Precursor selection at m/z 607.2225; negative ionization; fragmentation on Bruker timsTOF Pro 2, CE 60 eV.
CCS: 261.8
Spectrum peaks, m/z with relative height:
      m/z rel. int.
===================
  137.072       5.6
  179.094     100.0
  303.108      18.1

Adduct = [2M-H]-
Precursor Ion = C24H29F6N8O4-
Formula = C12H15F3N4O2
Groups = amide; pyrrolidine; pyrimidine; trifluoromethyl
Smiles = FC(F)(F)CCC(=O)N1CCC(c2cc(O)nc(N)n2)C1
Name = 1-[3-(2-amino-6-hydroxypyrimidin-4-yl)pyrrolidin-1-yl]-4,4,4-trifluorobutan-1-one
